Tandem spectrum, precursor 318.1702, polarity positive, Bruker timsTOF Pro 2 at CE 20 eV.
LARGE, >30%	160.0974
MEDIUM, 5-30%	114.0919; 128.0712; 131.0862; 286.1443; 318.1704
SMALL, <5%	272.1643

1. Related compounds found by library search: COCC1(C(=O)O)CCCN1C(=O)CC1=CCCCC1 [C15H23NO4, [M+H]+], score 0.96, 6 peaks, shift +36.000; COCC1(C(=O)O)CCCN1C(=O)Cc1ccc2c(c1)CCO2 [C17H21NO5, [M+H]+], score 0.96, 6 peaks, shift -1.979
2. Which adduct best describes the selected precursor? [M+H]+
3. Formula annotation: C18H23NO4
4. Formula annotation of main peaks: 286.1443 C17H20NO3+, 160.0974 C7H14NO3+, 131.0862 C10H11+, 128.0712 C6H10NO2+, 114.0919 C6H12NO+
5. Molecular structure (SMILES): COCC1(C(=O)O)CCCN1C(=O)Cc1ccc2c(c1)CCC2
